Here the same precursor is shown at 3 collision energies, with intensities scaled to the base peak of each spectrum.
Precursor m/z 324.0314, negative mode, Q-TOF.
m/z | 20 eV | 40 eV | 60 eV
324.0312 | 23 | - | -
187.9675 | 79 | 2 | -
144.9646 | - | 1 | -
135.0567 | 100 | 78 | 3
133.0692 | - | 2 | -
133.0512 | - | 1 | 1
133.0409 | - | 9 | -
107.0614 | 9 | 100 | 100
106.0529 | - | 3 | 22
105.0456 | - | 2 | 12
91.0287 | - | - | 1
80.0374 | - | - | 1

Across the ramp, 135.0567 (C7H7N2O-) is the base peak at the low end and 107.0614 (C6H7N2-) at the high end.
1. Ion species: [M-H]-
2. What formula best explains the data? C14H13Cl2N3O2
3. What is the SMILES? O=C(NC1(c2ncc[nH]2)CCOC1)c1cccc(Cl)c1Cl
4. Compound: 2,3-dichloro-N-[3-(1H-imidazol-2-yl)oxolan-3-yl]benzamide
